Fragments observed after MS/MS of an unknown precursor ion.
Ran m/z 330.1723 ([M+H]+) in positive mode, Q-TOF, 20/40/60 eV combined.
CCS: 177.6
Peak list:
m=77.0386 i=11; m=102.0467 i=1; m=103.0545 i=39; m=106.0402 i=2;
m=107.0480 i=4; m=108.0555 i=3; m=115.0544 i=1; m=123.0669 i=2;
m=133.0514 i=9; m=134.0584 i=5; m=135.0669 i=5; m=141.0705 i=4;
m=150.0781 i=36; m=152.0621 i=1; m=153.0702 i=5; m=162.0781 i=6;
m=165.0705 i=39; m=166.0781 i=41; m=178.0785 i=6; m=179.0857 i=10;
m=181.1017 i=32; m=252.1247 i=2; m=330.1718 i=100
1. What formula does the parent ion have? C20H20N5+
2. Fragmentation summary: 181.1017 C14H13+, 179.0857 C14H11+, 166.0781 C13H10+, 165.0705 C13H9+, 150.0781 C6H8N5+, 133.0514 C6H5N4+, 103.0545 C8H7+, 77.0386 C6H5+
3. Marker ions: 77.0386 = phenyl
4. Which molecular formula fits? C20H19N5
5. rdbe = 14
6. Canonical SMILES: Cn1cnc2c(NCC(c3ccccc3)c3ccccc3)ncnc21
